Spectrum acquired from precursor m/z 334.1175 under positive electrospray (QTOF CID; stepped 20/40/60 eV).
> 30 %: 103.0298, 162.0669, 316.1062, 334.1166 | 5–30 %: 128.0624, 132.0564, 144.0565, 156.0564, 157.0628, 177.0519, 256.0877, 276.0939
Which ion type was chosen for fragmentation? [M+H]+
What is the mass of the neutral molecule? 333.1089
Precursor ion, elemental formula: C17H15F3N3O+
Annotate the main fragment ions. 316.1062 C17H13F3N3+, 162.0669 C8H8N3O+
Formula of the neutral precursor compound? C17H14F3N3O
Hydrogen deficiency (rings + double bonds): 11
Proposed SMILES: FC(F)(F)c1cccc(C2CC(O)CN2c2ccc(C#N)cn2)c1
